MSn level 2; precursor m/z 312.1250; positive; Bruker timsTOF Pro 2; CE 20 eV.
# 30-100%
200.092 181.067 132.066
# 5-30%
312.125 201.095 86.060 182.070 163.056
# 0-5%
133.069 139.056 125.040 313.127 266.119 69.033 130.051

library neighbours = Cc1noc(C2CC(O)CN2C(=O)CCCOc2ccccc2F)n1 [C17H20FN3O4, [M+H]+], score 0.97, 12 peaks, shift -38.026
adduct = [M+H]+
neutral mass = 311.1169
formula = C15H18FNO5
fragments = 200.092 C9H14NO4+, 181.067 C10H10FO2+, 163.056 C10H8FO+, 139.056 C8H8FO+, 132.066 C5H10NO3+, 125.040 C7H6FO+, 86.060 C4H8NO+
rdbe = 7
smiles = O=C(O)C1COCCN1C(=O)CCCOc1ccccc1F
